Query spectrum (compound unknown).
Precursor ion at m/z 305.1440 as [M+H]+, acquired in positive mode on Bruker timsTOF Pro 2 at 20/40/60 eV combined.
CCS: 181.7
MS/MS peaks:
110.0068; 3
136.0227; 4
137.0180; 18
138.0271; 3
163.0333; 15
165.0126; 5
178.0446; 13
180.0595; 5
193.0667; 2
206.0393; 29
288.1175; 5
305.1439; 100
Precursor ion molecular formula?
C15H21N4OS+
Assigned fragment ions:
206.0393 C9H8N3OS+; 178.0446 C8H8N3S+; 163.0333 C8H7N2S+
Loss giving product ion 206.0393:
C6H13N
Write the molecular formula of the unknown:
C15H20N4OS
Predicted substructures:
amide, aniline nitrogen, thiophene, pyrimidine
Putative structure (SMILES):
Cc1nc(N)c2c(C)c(C(=O)NCCCC3CC3)sc2n1
